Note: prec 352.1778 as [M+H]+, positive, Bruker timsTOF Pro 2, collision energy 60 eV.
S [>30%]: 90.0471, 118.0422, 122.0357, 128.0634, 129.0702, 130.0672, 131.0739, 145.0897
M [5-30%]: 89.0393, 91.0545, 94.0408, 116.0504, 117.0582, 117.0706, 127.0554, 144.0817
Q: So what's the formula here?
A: C19H21N5O2
Q: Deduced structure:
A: Nc1ncncc1C(=O)N(Cc1ccc(C(=O)NC2CC2)cc1)C1CC1
